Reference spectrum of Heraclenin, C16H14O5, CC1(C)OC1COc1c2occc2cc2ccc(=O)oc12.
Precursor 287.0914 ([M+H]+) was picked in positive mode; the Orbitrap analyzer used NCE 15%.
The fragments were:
(67.054, 10%) (85.065, 23%) (201.018, 5%) (203.034, 100%) (227.070, 3%) (241.086, 2%) (243.065, 2%) (269.081, 15%) (287.091, 9%)
